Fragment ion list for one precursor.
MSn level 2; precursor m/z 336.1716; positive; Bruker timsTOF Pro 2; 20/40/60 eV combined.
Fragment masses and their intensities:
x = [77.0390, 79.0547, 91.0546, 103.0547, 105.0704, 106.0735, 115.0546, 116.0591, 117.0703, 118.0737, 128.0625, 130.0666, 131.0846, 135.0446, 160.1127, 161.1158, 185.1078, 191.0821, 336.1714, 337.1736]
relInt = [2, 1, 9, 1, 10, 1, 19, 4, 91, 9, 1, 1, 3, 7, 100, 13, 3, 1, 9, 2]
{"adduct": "[M+H]+", "formula": "C20H21N3O2", "smiles": "COc1ccc(-c2nc(CN3CCCc4ccccc4C3)no2)cc1", "name": "2-{[5-(4-methoxyphenyl)-1,2,4-oxadiazol-3-yl]methyl}-2,3,4,5-tetrahydro-1H-2-benzazepine"}
